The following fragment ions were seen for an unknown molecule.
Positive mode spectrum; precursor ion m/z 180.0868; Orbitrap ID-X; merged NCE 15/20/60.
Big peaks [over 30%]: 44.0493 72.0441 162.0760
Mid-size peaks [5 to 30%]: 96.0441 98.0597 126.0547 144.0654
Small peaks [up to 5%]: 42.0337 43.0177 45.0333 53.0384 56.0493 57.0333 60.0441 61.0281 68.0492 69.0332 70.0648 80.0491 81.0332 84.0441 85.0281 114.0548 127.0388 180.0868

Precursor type [M+H]+; M(neutral) = 180.0868 - 1.0073 = 179.0795 Da.
Candidates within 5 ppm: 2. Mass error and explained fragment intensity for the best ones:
C6H13NO5 +0.8 ppm, 72%
C7H17NS2 -4.0 ppm, 20%
Result: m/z 72.0441 explained (C3H6NO+, C6H13NO5); not explained (C7H17NS2).
C6H13NO5 accounts for the largest share of fragment intensity and is selected (+0.8 ppm, RDBE 1).
Proposed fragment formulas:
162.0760 C6H12NO4+, loss of water (H2O)
126.0547 C6H8NO2+, loss of H6O3
96.0441 C5H6NO+, loss of CH8O4
72.0441 C3H6NO+, loss of C3H8O4
44.0493 C2H6N+, loss of C4H8O5
Verdict: D-Galactosamine, formula C6H13NO5, SMILES NC1C(O)OC(CO)C(O)C1O.
Can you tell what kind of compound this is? Organic oxygen compounds > Organooxygen compounds > Carbohydrates and carbohydrate conjugates
Known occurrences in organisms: Escherichia coli
